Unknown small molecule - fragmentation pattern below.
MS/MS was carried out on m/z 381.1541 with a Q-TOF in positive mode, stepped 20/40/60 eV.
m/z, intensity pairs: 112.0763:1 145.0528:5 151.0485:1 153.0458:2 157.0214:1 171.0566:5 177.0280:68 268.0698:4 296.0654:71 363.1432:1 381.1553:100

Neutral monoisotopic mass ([M+H]+): 381.1541 - 1.0073 = 380.1468 Da
113 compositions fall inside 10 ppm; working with C18H19F3N4O2 (+2.1 ppm; RDBE 10).
Product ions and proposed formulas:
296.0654 C13H9F3N3O2+, loss of piperidine (C5H11N)
268.0698 C12H9F3N3O+, loss of C6H11NO
177.0280 C6H4F3N2O+, loss of C12H16N2O
Likely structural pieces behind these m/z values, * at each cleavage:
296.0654 *C(=O)c1cccc(NC(=O)c2cnn(CC(F)(F)F)c2)c1
268.0698 *c1cccc(NC(=O)c2cnn(CC(F)(F)F)c2)c1
177.0280 *C(=O)c1cnn(CC(F)(F)F)c1
The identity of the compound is O=C(Nc1cccc(C(=O)N2CCCCC2)c1)c1cnn(CC(F)(F)F)c1, formula C18H19F3N4O2.
